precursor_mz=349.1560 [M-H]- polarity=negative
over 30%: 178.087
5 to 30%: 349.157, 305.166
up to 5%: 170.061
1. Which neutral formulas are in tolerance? C21H22N2O3 (+0.7 ppm), C8H25Cl2FN10 (+2.3 ppm), C21H22F4 (-7.1 ppm), C18H32Cl2S (+8.9 ppm); 56 CHNOPSFCl formulas within 10 ppm
2. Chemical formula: C21H22N2O3
3. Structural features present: carboxylic acid; amide; benzene ring; indole
4. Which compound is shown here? 2-[2-(4-methyl-1H-indol-3-yl)-N-[(2-methylphenyl)methyl]acetamido]acetic acid
5. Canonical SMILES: Cc1ccccc1CN(CC(=O)O)C(=O)Cc1c[nH]c2cccc(C)c12
6. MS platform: Bruker timsTOF Pro 2
7. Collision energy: 20 eV
8. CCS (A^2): 191.8
